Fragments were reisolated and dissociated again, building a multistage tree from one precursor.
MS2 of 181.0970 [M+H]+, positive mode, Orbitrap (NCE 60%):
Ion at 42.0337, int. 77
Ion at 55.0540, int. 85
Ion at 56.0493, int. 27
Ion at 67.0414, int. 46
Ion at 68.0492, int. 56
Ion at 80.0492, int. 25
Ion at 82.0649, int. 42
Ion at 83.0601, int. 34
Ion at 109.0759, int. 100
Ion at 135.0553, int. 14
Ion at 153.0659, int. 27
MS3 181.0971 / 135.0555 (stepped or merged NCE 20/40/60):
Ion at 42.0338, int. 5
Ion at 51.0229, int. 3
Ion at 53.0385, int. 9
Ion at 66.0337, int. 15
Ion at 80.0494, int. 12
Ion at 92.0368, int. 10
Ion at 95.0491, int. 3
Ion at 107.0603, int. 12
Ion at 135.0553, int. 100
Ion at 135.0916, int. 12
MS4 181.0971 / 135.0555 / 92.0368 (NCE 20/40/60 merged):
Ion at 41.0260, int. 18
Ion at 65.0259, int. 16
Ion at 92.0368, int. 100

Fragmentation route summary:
C9H13N2O2+, minus C2H6O gives C7H7N2O+, minus C2H3O gives C5H4N2+
{"formula": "C9H12N2O2", "smiles": "Cn1ncc(C2CCC2)c1C(=O)O", "name": "4-cyclobutyl-1-methyl-1H-pyrazole-5-carboxylic acid"}
